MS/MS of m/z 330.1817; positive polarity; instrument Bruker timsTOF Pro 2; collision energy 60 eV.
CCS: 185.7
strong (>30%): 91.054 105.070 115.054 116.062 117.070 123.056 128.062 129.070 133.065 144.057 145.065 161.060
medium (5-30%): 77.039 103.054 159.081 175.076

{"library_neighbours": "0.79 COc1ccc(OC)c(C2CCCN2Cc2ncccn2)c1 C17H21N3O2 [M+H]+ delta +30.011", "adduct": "[M+H]+", "formula": "C18H23N3O3", "diagnostic_ions": "91.054 = benzyl/tropylium", "smiles": "COc1cc(CNC(=O)c2cnn(C)c2C)cc(CC=C)c1OC"}
